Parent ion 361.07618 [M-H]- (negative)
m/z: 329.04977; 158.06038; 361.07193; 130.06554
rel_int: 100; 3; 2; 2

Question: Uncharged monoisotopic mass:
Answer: 362.0833
Question: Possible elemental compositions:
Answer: C18H16ClFN2O3 (+0.3 ppm), C11H15F5N4O2S (-0.4 ppm), C11H18N6O4S2 (+1.0 ppm), C12H11FN10OS (+3.5 ppm); 64 CHNOPSFCl formulas within 5 ppm
Question: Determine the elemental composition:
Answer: C18H16ClFN2O3
Question: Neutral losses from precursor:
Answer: CH4O (methanol) to 329.04977
Question: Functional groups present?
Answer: amide; methoxy; carbamate; benzene ring; aryl fluoride; aryl chloride
Question: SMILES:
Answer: COC(=O)N1CCc2ccccc2C1C(=O)Nc1ccc(F)c(Cl)c1
Question: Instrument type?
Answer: Orbitrap ID-X
Question: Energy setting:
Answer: NCE 20%
